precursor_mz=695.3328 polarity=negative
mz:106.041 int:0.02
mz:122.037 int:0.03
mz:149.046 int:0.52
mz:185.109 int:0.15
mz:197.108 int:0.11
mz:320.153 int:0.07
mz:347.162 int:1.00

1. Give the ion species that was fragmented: [2M-H]-
2. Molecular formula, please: C19H20N6O
3. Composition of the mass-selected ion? C38H39N12O2-
4. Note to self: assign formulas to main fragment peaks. 347.162 C19H19N6O-; 320.153 C18H18N5O-; 197.108 C13H13N2-; 185.109 C12H13N2-; 149.046 C6H5N4O-
5. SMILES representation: Cc1noc2ncnc(N3CCC(Cc4nc5ccccc5[nH]4)CC3)c12
6. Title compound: 2-[(1-{3-methyl-[1,2]oxazolo[5,4-d]pyrimidin-4-yl}piperidin-4-yl)methyl]-1H-1,3-benzodiazole
7. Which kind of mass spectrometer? Bruker timsTOF Pro 2
8. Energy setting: 60 eV
9. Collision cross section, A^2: 263.7
